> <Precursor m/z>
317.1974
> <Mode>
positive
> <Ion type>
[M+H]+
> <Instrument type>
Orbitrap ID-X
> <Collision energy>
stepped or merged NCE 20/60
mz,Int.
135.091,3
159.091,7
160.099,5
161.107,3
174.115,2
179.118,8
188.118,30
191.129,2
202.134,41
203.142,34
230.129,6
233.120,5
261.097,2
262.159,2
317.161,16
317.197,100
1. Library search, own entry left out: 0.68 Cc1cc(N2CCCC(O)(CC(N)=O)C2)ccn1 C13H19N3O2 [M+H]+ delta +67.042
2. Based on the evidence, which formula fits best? C17H24N4O2
3. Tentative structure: CN(CC(=O)N1CCOCC1)c1nc(C2CC2)nc2c1CCC2
